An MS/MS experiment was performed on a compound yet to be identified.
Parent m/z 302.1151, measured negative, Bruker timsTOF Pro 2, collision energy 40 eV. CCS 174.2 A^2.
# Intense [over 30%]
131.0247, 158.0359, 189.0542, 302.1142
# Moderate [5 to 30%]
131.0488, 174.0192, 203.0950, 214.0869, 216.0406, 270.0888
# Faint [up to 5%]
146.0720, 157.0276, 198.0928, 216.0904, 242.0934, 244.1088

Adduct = [M-H]-
Formula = C15H17N3O4
Smiles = COC(=O)c1n[nH]c2ccc(NC(=O)CC3CCCO3)cc12
